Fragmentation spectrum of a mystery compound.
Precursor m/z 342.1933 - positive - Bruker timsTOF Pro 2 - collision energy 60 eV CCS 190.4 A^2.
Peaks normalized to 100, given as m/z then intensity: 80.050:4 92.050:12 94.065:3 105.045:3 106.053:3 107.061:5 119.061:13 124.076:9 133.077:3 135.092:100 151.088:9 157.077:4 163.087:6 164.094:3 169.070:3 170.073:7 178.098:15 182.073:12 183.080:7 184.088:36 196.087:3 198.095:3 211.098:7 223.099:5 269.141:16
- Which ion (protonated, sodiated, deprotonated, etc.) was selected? [M+H]+
- Elemental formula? C18H23N5O2
- Please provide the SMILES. CN(C)C(C(=O)Nc1ccc(N2CCOCC2)cn1)c1cccnc1
